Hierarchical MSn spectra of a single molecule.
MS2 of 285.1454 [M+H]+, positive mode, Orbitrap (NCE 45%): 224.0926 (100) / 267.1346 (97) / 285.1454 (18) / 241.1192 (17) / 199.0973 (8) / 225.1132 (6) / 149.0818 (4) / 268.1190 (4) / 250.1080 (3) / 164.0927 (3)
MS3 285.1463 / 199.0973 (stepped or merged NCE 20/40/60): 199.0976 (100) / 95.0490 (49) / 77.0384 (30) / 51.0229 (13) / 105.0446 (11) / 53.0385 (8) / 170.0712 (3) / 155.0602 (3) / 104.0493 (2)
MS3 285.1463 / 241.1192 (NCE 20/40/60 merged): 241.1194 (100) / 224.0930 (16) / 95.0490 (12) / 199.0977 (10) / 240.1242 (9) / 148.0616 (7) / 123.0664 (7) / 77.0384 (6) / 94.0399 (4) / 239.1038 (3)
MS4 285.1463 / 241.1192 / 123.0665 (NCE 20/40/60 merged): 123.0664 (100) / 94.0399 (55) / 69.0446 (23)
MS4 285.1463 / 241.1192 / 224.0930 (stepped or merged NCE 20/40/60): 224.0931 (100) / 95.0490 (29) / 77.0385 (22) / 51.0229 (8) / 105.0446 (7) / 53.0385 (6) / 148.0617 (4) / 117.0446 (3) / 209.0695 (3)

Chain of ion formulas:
C14H17N6O+, minus C2H4O gives C12H13N6+, minus H3N gives C12H10N5+
Question: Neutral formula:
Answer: C14H16N6O
Question: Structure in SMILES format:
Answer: Cn1ncc2c(Nc3ccccc3)nc(NCCO)nc21
